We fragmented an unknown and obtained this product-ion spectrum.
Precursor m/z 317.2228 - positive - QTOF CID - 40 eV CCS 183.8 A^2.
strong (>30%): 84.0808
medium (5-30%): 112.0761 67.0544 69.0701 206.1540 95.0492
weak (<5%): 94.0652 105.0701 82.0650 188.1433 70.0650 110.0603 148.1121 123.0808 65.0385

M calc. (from [M+H]+): 317.2228 - 1.0073 = 316.2155 Da
Note: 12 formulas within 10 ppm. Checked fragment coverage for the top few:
C12H28N8S -0.8 ppm, 99%
C19H28N2O2 +1.4 ppm, 100%
C12H25FN8O +6.3 ppm, 100%
C15H24N8 +9.9 ppm, 100%
Although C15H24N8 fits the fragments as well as C19H28N2O2 does, the formula is C19H28N2O2 (+1.4 ppm, RDBE 7).
The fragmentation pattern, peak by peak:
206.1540 C13H20NO+, loss of C6H9NO
112.0761 C6H10NO+, loss of C13H19NO
95.0492 C6H7O+, loss of C13H22N2O
94.0652 C6H8N+, loss of C13H21NO2
84.0808 C5H10N+, loss of C14H19NO2; tetrahydropyridinium (piperidine type)
69.0701 C5H9+, loss of C14H20N2O2
67.0544 C5H7+, loss of C14H22N2O2
Each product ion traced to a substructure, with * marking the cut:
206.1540 *N1CCC(Oc2c(C)cccc2C)CC1
112.0761 *C(=O)C1CCCC1N
95.0492 *C(=O)C1CCCC1*
84.0808 *C1CCCC1N
Structure: Cc1cccc(C)c1OC1CCN(C(=O)C2CCCC2N)CC1 (C19H28N2O2).
Stereochemistry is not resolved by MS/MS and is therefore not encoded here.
